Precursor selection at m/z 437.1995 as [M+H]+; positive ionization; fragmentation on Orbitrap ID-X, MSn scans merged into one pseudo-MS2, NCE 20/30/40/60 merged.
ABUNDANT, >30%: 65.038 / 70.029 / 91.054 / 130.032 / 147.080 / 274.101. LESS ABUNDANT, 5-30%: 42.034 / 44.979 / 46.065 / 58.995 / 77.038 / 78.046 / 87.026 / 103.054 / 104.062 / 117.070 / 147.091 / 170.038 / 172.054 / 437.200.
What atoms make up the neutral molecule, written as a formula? C24H28N4O2S. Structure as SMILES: CC(C)c1ccc(C(=O)NC(Cc2ccccc2)c2nnc(N3CCSCC3)o2)cc1.
